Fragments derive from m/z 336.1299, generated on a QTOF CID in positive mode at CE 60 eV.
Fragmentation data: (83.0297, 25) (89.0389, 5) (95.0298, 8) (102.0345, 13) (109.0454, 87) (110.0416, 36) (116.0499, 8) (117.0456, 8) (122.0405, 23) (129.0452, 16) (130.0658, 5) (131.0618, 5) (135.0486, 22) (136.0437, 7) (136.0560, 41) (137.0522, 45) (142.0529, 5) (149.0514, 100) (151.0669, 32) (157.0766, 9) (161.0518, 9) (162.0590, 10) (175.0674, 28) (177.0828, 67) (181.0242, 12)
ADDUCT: [M+H]+
FORMULA: C15H18FN5OS
SMILES: CCn1c(CSc2nncn2CCOC)nc2c(F)cccc21
